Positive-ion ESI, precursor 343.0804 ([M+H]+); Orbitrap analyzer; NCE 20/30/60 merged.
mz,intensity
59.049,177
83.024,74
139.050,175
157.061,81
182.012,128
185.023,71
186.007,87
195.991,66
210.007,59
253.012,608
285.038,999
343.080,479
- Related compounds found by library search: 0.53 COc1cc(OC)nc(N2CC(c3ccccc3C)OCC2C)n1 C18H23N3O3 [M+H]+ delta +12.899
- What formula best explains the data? C13H15ClN4O5
- Key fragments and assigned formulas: 285.038 C10H10ClN4O4+; 253.012 C9H6ClN4O3+; 59.049 C3H7O+
- Substructure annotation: methoxy; pyrimidine; aryl chloride
- Structure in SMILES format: c1(OCCOC)cnn(-c2nc(OC)cc(OC)n2)c(=O)c1Cl
- Can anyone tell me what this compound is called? 4-chloro-2-(4,6-dimethoxy-2-pyrimidinyl)-5-(2-methoxyethoxy)-3(2H)-pyridazinone
